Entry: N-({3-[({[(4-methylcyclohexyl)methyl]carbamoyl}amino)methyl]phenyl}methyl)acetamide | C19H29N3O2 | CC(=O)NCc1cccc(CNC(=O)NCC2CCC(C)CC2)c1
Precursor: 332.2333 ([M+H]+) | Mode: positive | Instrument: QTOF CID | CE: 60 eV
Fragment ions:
67.054:2[C5H7+] 69.070:9[C5H9+] 77.039:12[C6H5+] 79.054:2[C6H7+] 80.050:5[C5H6N+] 91.055:14[C7H7+] 93.070:11[C7H9+] 103.055:6[C8H7+] 105.070:8[C8H9+] 118.065:3[C8H8N+] 119.074:10[C8H9N+] 120.081:100[C8H10N+] 121.065:3[C8H9O+]
CCS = 181.4
